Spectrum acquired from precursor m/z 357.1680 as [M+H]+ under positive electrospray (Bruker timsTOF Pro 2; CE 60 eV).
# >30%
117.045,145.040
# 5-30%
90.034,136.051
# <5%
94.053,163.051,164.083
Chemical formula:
C17H20N6O3
Top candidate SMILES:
CCn1c(C2CC(OC)CN2C(=O)c2cn3ccccc3n2)n[nH]c1=O
